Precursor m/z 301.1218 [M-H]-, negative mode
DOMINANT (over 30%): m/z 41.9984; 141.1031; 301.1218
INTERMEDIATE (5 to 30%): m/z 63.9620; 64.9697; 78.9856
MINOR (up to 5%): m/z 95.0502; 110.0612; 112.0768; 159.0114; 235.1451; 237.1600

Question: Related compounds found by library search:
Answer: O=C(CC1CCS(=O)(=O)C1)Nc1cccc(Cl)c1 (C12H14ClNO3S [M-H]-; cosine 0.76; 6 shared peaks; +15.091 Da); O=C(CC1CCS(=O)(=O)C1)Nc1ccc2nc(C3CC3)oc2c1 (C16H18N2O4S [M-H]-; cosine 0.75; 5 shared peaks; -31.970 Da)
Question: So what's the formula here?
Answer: C13H22N2O4S
Question: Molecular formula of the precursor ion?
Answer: C13H21N2O4S-
Question: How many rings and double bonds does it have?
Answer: 4
Question: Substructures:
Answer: amide, sulfone
Question: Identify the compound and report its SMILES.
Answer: O=C(CC1CCS(=O)(=O)C1)NNC(=O)C1CCCCC1
Question: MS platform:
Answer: Orbitrap ID-X, MSn scans merged into one pseudo-MS2
Question: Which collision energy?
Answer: merged NCE 20/40/45/60
